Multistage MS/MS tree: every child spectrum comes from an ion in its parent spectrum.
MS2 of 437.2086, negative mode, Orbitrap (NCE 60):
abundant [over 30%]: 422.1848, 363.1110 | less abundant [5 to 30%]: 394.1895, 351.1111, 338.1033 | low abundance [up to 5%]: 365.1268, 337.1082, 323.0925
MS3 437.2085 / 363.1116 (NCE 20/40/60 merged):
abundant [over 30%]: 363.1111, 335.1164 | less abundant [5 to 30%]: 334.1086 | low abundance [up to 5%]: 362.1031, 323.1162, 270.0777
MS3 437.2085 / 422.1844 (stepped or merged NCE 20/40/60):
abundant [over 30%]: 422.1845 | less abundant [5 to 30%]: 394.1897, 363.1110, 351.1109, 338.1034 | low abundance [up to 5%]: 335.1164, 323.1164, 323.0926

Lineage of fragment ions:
C26H25N6O-, minus C4H12N gives C22H13N5O-
C26H25N6O-, minus CH3 gives C25H22N6O-
What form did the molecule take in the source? [M-H]-. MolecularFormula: C26H26N6O. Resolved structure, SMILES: COc1ccc(-c2nc3ccc(-c4nc5ccc(N6CCN(C)CC6)cc5[nH]4)cc3[nH]2)cc1.
